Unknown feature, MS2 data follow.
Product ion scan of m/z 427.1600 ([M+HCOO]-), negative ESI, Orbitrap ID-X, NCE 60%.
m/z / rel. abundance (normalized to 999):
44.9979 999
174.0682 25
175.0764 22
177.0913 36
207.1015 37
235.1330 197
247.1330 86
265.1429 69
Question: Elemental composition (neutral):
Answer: C19H26O8
Question: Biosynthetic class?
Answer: Terpenoids; Sesquiterpenoids; Trichothecane sesquiterpenoids
Question: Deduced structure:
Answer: CC(=O)OCC12CC(OC(C)=O)C(C)=CC1OC1C(O)C(O)C2(C)C12CO2
Question: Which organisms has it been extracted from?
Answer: Magnolia denudata, Magnolia ovata and 1 more
